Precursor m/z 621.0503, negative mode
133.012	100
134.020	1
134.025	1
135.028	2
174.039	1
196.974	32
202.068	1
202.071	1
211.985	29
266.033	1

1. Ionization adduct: [2M-H]-
2. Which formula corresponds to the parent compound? C13H13NO4S2
3. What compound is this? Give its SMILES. O=C(O)C1CC(NS(=O)(=O)c2csc3ccccc23)C1
4. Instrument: Bruker timsTOF Pro 2
5. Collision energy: 60 eV
6. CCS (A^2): 228.5
